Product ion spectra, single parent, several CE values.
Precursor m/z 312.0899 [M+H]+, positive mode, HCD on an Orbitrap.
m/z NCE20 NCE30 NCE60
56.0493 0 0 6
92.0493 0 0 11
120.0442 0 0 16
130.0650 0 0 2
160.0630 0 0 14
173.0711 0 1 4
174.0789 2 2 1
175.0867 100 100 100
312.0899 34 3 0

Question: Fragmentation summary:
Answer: 175.0867 C10H11N2O+
Question: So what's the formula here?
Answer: C17H14ClN3O
Question: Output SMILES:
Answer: c1(CC)nc2ccccc2c(=O)n1N=Cc1ccc(Cl)cc1
